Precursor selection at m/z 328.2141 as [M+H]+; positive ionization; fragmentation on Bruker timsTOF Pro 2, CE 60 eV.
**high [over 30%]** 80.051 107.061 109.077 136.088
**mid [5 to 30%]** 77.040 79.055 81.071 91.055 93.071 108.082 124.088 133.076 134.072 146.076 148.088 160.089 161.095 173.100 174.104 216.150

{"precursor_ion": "C18H26N5O+", "formula": "C18H25N5O", "rdbe": "9", "smiles": "Cc1cnc(C)c(N2CC3CCCC3(c3nc(C(C)C)no3)C2)n1"}
